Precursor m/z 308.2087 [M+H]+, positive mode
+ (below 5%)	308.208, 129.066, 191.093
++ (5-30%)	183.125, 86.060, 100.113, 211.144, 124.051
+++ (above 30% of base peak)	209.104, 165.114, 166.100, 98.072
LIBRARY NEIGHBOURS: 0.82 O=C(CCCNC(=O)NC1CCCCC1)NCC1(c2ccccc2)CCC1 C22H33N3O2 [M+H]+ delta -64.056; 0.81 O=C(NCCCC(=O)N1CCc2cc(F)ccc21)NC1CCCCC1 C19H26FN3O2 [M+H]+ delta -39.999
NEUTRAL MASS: 307.2008
FORMULA: C15H25N5O2
PRECURSOR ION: C15H26N5O2+
SMILES: Cn1ccc(NC(=O)CCCNC(=O)NC2CCCCC2)n1
NAME: 4-[(cyclohexylcarbamoyl)amino]-N-(1-methyl-1H-pyrazol-3-yl)butanamide
INSTRUMENT: Bruker timsTOF Pro 2
COLLISION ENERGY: 20 eV
CCS: 179.0
